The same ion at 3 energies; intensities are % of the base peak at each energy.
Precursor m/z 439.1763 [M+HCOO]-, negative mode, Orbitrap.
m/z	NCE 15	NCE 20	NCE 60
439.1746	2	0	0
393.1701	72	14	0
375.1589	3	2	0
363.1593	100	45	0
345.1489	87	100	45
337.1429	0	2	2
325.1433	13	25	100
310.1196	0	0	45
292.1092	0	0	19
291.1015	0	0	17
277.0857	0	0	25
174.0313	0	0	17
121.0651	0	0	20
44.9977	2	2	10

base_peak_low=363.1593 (C20H24FO5-); base_peak_high=325.1433 (C20H21O4-)
fragments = 393.1701 C21H26FO6-, 363.1593 C20H24FO5-, 345.1489 C20H22FO4-, 325.1433 C20H21O4-, 310.1196 C19H18O4-, 292.1092 C19H16O3-, 121.0651 C8H9O-
formula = C21H27FO6
name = triamcinolone
smiles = CC12C=CC(=O)C=C1CCC1C3CC(O)C(O)(C(=O)CO)C3(C)CC(O)C12F
